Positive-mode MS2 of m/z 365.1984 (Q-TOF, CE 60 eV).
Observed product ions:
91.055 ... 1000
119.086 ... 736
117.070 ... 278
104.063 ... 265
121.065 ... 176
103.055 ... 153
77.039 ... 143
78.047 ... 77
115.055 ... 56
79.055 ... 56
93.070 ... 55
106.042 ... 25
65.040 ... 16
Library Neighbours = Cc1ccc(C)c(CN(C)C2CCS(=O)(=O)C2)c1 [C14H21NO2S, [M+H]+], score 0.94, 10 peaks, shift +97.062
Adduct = [M+H]+
Formula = C21H24N4O2
Precursor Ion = C21H25N4O2+
Groups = amide; methoxy; benzene ring
Smiles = CCc1ccc(Cn2nnc(C(=O)NCc3cccc(OC)c3)c2C)cc1
